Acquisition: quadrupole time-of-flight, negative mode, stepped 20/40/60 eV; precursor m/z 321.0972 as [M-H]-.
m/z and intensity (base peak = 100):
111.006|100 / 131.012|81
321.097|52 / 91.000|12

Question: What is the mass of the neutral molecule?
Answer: 322.1041
Question: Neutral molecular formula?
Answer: C15H13F3N4O
Question: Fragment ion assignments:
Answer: 131.012 C6H2F3-, 111.006 C6HF2-
Question: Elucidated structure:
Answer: O=C(Nc1cncnc1N1CCCC1)c1cc(F)c(F)cc1F
